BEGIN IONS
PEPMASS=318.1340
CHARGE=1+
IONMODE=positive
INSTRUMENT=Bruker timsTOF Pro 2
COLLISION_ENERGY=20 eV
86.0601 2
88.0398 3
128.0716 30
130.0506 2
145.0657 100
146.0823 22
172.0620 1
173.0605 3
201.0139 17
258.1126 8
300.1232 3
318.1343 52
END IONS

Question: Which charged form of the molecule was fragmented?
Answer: [M+H]+
Question: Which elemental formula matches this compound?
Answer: C17H19NO5
Question: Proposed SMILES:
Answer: CC(C(=O)N1CCOC(CC(=O)O)C1)c1cc2ccccc2o1
Question: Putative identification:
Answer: 2-{4-[2-(1-benzofuran-2-yl)propanoyl]morpholin-2-yl}acetic acid
